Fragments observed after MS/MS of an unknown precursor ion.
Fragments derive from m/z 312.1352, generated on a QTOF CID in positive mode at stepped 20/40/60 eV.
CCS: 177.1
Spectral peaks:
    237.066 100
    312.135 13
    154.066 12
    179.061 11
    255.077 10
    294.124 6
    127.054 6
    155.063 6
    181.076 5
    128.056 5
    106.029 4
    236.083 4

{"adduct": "[M+H]+", "neutral_mass": "311.1270", "precursor_ion": "C17H18N3O3+", "formula": "C17H17N3O3", "groups": "amide; alcohol; benzene ring; furan; pyrazole", "smiles": "o1cccc1-c1cc(C(=O)NC(C)CO)n(-c2ccccc2)n1"}
